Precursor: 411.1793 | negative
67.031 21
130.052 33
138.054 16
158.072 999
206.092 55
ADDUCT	[M+HCOO]-
CANDIDATE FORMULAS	C16H23FN6O3 (-1.3 ppm), C19H22N6O2 (+1.8 ppm), C12H27FN8S2 (+7.3 ppm), C27H23F (+7.4 ppm); 60 CHNOPSFCl formulas within 10 ppm
FORMULA	C19H22N6O2
SMILES	O=C(Cc1ccc(-n2cnnc2)cc1)NC1CC(Cn2cccn2)CC1O
INSTRUMENT	Bruker timsTOF Pro 2
COLLISION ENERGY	40 eV
CCS	280.8
